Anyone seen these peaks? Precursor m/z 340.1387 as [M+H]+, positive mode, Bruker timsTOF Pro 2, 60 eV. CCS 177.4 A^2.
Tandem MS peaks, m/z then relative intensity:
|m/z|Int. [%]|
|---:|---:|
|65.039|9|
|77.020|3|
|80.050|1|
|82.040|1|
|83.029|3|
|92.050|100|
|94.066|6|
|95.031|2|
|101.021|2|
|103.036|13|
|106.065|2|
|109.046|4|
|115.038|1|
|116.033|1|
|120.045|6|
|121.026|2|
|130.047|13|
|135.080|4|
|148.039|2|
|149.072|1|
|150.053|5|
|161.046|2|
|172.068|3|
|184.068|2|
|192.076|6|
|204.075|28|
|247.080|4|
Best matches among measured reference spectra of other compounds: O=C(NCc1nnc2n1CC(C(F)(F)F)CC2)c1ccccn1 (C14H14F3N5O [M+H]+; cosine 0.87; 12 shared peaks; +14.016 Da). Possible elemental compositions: C12H26ClN5S2 (-1.2 ppm), C15H16F3N5O (+2.1 ppm), C14H21ClF3N3O (-3.2 ppm), C11H23FN5O2PS (+5.9 ppm); 49 CHNOPSFCl formulas within 10 ppm. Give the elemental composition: C15H16F3N5O. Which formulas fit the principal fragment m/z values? 247.080 C9H10F3N4O+, 204.075 C8H9F3N3+, 192.076 C7H9F3N3+, 120.045 C7H6NO+, 103.036 C5H5F2+. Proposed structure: n1c(C)cccc1C(=O)NCc1nnc2n1CCC(C(F)(F)F)C2.
